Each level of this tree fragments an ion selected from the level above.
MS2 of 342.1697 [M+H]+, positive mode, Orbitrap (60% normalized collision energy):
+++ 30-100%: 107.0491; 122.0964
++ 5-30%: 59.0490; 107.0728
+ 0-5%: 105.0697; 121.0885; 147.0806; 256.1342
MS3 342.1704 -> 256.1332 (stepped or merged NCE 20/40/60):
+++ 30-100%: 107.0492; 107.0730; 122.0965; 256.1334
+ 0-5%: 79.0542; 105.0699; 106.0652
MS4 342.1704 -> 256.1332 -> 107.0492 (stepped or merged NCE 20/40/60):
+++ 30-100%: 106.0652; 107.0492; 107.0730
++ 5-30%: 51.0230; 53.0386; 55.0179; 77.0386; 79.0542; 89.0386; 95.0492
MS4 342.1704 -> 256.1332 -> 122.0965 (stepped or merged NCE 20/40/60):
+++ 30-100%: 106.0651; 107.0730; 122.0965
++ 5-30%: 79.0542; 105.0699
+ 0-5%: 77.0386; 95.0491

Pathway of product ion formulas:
C20H24NO4+ -(C4H6O2)-> C16H18NO2+ -(C9H11NO)-> C7H7O+
C20H24NO4+ -(C4H6O2)-> C16H18NO2+ -(C8H6O2)-> C8H12N+
Question: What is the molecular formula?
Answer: C20H23NO4
Question: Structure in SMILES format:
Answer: c1(C)cc(C)cc(NC(=O)Cc2ccc(OC(C)(C)C(=O)O)cc2)c1
Question: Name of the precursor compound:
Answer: Efaproxiral
